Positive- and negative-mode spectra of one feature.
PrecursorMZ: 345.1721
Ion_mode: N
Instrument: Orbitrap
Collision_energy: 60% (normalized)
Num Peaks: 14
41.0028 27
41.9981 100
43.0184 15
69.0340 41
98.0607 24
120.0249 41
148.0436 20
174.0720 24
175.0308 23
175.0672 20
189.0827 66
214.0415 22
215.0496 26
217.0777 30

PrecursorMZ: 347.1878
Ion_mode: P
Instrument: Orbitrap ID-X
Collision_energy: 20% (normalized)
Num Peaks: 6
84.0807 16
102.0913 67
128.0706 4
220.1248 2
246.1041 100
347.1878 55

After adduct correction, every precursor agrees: 346.1794 from 345.1721 as [M-H]-; 346.1805 from 347.1878 as [M+H]+.
1. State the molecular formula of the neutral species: C18H23FN4O2
2. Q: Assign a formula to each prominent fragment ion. from the [M+H]+ precursor, 246.1041 C13H13FN3O+; 128.0706 C6H10NO2+; 102.0913 C5H12NO+; 84.0807 C5H10N+
3. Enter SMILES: CCCc1c(NC(=O)N2CCC(O)CC2)cnn1-c1cccc(F)c1
